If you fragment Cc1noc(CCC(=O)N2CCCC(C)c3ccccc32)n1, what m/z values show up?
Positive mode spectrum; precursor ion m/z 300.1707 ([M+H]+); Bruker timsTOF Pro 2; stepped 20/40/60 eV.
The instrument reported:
m/z          Abund        annotation
--------------------------------------
68.050       0.043        C4H6N+
94.066       0.026        C6H8N+
106.066      0.056        C7H8N+
120.081      0.132        C8H10N+
128.050      0.073        C9H6N+
132.045      0.025        C8H6NO+
132.082      0.034        C9H10N+
139.051      0.672        C6H7N2O2+
146.061      0.043        C9H8NO+
162.128      0.196        C11H16N+
244.134      0.044
300.171      1.000        C17H22N3O2+
Ion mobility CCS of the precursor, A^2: 170.8
